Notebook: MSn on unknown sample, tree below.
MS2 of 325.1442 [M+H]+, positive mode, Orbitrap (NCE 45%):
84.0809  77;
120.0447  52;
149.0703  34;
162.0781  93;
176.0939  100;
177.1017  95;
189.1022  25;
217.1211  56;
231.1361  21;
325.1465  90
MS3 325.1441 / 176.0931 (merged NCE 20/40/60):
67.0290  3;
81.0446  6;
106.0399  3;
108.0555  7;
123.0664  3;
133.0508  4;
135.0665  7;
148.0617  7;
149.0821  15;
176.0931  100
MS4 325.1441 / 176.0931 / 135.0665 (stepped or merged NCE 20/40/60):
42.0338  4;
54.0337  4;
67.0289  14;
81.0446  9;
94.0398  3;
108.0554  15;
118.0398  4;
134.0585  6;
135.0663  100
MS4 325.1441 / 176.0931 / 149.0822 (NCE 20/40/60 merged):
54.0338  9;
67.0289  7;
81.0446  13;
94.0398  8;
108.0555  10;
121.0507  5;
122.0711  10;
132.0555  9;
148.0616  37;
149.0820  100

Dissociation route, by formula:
C13H21N6O2S+, minus C5H11NO2S gives C8H10N5+, minus C2H3N gives C6H7N4+
C13H21N6O2S+, minus C5H11NO2S gives C8H10N5+, minus CHN gives C7H9N4+
FORMULA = C13H20N6O2S
SMILES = CN(C1CCN(c2ncnc3ncn(C)c23)CC1)S(C)(=O)=O
NAME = N-methyl-N-[1-(7-methyl-7H-purin-6-yl)piperidin-4-yl]methanesulfonamide
